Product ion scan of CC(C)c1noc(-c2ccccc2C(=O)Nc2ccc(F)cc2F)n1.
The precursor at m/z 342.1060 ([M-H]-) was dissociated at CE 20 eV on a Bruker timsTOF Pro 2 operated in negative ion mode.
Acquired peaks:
226.055[7]
253.043[4]
254.050[100]
255.058[9]
322.100[9]
342.106[64]
CCS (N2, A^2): 178.5
